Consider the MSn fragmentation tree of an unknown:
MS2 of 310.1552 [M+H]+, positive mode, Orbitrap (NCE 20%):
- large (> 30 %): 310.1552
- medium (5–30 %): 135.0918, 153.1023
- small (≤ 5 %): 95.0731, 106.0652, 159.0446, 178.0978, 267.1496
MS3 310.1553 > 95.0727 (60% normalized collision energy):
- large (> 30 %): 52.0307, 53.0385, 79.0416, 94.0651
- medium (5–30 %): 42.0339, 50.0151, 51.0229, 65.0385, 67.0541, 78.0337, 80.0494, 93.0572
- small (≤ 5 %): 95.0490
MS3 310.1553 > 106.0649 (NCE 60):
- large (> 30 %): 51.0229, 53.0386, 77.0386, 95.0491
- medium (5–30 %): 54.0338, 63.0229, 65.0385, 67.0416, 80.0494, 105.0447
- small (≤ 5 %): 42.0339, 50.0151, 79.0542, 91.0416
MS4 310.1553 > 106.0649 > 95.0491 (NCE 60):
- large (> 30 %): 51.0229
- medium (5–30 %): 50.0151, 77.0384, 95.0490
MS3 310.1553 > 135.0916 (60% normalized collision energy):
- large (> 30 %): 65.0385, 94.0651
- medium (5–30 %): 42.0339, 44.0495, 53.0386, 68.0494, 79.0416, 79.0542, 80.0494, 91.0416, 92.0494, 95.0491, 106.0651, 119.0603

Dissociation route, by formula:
C18H20N3O2+ -(C11H12N2O2)-> C7H8N+
C18H20N3O2+ -(C10H9NO2)-> C8H11N2+
Q: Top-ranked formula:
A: C18H19N3O2
Q: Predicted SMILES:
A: Cc1c(C(=O)NCc2cccc(N(C)C)n2)oc2ccccc12
